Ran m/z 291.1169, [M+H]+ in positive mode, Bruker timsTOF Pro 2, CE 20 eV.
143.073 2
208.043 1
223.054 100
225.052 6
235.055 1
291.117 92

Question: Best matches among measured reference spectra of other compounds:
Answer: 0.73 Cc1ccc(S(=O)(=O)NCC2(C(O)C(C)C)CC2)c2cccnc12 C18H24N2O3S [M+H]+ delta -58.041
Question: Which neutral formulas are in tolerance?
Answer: C10H13F3N6O (-2.3 ppm), C15H18N2O2S (+2.5 ppm), C14H23ClO2S (-3.8 ppm), C12H16F2N2O4 (+6.2 ppm), C8H21ClFN4O2P (+7.4 ppm); 37 CHNOPSFCl formulas within 10 ppm
Question: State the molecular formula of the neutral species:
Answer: C15H18N2O2S
Question: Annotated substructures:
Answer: sulfonamide; benzene ring; pyridine
Question: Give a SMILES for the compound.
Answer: Cc1ccc(S(=O)(=O)NC(C)C2CC2)c2cccnc12
Question: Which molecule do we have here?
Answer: N-(1-cyclopropylethyl)-8-methylquinoline-5-sulfonamide
